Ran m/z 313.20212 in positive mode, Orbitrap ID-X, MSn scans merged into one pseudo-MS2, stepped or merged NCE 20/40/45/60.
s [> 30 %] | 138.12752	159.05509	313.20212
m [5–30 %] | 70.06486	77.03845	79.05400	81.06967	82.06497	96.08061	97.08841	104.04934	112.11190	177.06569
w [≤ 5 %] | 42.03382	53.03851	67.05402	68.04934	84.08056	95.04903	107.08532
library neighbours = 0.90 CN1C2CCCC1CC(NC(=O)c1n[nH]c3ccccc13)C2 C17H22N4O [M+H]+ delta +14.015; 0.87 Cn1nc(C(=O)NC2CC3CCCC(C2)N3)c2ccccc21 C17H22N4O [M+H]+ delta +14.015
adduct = [M+H]+
formula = C18H24N4O
precursor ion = C18H25N4O+
diagnostic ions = 77.03845 = phenyl
class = Indazoles
smiles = CN1C2CCCC1CC(NC(=O)c1nn(C)c3ccccc13)C2
name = exo-Granisetron
